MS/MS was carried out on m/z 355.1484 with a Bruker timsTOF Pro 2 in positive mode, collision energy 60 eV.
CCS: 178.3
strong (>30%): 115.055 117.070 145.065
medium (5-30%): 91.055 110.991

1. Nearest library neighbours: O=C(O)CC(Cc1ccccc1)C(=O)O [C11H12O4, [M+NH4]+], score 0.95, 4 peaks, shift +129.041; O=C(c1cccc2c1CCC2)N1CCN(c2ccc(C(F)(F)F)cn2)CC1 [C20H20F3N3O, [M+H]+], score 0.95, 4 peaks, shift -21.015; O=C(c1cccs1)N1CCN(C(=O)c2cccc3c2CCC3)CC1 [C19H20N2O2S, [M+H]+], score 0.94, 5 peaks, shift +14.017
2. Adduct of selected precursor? [M+H]+
3. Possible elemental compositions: C20H22N2O2S (+2.6 ppm), C12H18N8O5 (+3.1 ppm), C13H22F3N4O2P (-6.0 ppm), C17H18N6O3 (-8.2 ppm); 77 CHNOPSFCl formulas within 10 ppm
4. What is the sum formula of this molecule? C20H22N2O2S
5. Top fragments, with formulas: 145.065 C10H9O+, 117.070 C9H9+, 115.055 C9H7+
6. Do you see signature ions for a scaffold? 91.055 = benzyl/tropylium
7. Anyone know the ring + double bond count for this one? 11
8. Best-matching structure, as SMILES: O=C(c1cccs1)N1CCCN(C(=O)c2cccc3c2CCC3)CC1
